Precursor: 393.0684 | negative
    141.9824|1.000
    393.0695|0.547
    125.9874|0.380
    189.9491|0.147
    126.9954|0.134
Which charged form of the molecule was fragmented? [M-H]-. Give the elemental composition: C18H19ClN2O4S. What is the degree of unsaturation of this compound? 10. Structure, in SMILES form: O=C1CCCCN1Cc1cccc(NS(=O)(=O)c2cccc(Cl)c2O)c1. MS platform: Bruker timsTOF Pro 2. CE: 40 eV. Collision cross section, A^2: 182.1.
